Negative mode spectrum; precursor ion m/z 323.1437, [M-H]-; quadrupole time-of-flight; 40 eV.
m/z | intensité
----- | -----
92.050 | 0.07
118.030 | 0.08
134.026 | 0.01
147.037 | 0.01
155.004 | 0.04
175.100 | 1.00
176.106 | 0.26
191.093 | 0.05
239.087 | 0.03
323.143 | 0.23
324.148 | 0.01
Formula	C16H24N2O3S
Smiles	CC(C)CC(=O)Nc1ccc(S(=O)(=O)NC2CCCC2)cc1
